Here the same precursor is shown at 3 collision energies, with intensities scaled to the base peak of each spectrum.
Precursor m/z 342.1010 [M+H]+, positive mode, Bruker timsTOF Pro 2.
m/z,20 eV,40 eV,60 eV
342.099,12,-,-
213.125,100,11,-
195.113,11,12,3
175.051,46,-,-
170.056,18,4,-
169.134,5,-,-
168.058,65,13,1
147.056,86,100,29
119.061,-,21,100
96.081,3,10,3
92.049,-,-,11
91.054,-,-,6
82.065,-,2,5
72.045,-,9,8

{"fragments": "175.051 C9H7N2O2+; 168.058 C9H11ClN+; 147.056 C8H7N2O+; 119.061 C7H7N2+", "formula": "C18H16ClN3O2", "smiles": "O=C(Cn1c(=O)[nH]c2ccccc21)N1CCc2ccc(Cl)cc2C1"}
